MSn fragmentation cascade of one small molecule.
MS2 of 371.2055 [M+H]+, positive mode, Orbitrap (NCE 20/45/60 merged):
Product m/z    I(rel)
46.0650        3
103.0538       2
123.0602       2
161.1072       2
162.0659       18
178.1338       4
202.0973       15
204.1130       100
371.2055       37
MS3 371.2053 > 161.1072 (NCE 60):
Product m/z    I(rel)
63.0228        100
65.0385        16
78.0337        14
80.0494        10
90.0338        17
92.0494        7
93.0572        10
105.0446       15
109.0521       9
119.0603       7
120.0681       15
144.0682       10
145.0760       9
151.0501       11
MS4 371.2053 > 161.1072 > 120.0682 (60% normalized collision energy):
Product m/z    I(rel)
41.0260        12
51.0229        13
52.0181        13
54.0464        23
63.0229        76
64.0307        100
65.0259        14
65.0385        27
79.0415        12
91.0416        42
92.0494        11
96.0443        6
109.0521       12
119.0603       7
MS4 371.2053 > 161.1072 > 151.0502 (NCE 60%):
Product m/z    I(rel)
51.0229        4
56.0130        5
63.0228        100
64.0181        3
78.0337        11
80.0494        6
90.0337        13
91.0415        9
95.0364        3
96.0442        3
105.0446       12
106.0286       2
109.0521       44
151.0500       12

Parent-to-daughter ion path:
C18H26F3N4O+ -(C8H13F3N2O)-> C10H13N2+ -(C3H5)-> C7H8N2+
What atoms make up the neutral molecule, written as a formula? C18H25F3N4O. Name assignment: 1-{[2-(pyrrolidin-1-yl)pyridin-4-yl]methyl}-3-[4-(trifluoromethyl)cyclohexyl]urea. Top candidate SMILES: O=C(NCc1ccnc(N2CCCC2)c1)NC1CCC(C(F)(F)F)CC1.
